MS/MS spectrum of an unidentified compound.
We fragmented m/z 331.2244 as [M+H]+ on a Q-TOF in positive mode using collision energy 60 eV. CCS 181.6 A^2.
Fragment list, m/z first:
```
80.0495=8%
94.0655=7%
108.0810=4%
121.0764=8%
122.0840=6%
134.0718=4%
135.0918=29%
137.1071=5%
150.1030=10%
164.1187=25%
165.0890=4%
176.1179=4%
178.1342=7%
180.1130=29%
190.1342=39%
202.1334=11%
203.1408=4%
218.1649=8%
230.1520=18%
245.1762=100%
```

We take [M+H]+, so the intact neutral weighs 331.2244 - 1.0073 = 330.2171 Da.
We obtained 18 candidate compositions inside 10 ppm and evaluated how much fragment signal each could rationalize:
C17H26N6O +1.0 ppm, 87%
C14H27FN6O2 -2.5 ppm, 46%
C15H31N4O2P -4.1 ppm, 40%
C17H31FN2OS +9.1 ppm, 19%
C14H30N6OS -9.3 ppm, 40%
Looks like C17H26N6O is the answer: fragments fit, +1.0 ppm, RDBE 8.
Major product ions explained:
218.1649 C13H20N3+, loss of C4H7N3O
202.1334 C12H16N3+, loss of C5H11N3O
190.1342 C11H16N3+, loss of C6H11N3O
180.1130 C9H14N3O+, loss of C8H13N3
164.1187 C9H14N3+, loss of C8H13N3O
150.1030 C8H12N3+, loss of C9H15N3O
135.0918 C8H11N2+, loss of C9H16N4O
121.0764 C7H9N2+, loss of C10H18N4O
80.0495 C5H6N+, loss of C12H21N5O
Bond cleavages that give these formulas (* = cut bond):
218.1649 *C1CCCN(c2cc(CC)nc(CC)n2)C1
180.1130 *CCCC(C*)c1nnc(CO)n1C
150.1030 *N(*)c1cc(CC)nc(CC)n1
135.0918 *c1cc(CC)nc(CC)n1
The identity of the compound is n1c(N2CCCC(c3nnc(CO)n3C)C2)cc(CC)nc1CC, formula C17H26N6O.
